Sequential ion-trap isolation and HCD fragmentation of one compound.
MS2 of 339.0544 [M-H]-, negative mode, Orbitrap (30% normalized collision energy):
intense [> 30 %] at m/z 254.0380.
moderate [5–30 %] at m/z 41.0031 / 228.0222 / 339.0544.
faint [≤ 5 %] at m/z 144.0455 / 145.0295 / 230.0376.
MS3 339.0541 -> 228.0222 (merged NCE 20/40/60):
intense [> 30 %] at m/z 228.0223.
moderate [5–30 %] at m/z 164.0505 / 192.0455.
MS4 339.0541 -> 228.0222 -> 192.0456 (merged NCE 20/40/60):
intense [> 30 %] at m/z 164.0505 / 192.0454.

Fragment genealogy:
C18H12ClN2O3- -(C5H5NO2)-> C13H7ClNO- -(ClH)-> C13H6NO-
formula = C18H13ClN2O3
smiles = Cc1cc(C(=O)Nc2ccc(Cl)cc2C(=O)c2ccccc2)on1
